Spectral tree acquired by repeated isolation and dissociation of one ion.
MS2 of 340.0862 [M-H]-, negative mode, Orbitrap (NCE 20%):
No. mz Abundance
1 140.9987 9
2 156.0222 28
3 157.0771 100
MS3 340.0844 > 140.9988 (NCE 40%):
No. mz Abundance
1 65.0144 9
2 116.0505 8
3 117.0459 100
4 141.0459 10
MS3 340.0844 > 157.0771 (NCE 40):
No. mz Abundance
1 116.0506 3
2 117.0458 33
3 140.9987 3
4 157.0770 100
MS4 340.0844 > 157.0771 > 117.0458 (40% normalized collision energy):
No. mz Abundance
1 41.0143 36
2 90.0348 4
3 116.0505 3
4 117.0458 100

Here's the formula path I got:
C18H15ClN3O2- -(C8H6ClNO2)-> C10H9N2- -(C3H4)-> C7H5N2-
Q: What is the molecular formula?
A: C18H16ClN3O2
Q: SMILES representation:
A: COc1ccc(Cl)cc1NC(=O)Nc1cc(C)nc2ccccc12
